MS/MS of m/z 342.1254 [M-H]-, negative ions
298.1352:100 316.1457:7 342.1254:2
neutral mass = 343.1321
formula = C21H17N3O2
neutral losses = CO2 (carbon dioxide) to 298.1352
groups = carboxylic acid; benzene ring; pyridine; pyrazole
smiles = Cc1ccc(-c2cc(C(=O)O)c3c(-c4ccc(C)cc4)[nH]nc3n2)cc1
instrument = Orbitrap ID-X
collision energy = NCE 20
